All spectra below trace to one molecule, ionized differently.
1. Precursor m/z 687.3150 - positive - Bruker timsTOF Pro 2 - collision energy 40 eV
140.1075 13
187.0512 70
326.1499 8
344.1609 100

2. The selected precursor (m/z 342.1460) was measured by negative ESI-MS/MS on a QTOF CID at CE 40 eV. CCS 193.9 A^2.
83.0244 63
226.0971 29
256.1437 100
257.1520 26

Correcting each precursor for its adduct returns 343.1539 from 687.3150 as [2M+H]+; 343.1533 from 342.1460 as [M-H]-.
formula: C18H21N3O4
fragments: from the [2M+H]+ precursor, 344.1609 C18H22N3O4+; 326.1499 C18H20N3O3+; 187.0512 C10H7N2O2+; 140.1075 C8H14NO+
smiles: Cc1nc(-c2cccc(C(=O)N3CCCCC3CCC(=O)O)c2)no1
